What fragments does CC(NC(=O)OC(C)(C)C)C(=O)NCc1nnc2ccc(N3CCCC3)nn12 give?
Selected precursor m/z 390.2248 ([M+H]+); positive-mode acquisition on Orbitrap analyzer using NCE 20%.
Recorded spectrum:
0-5% | 202.1094
5-30% | 219.1357 290.1729 390.2251
30-100% | 334.1626
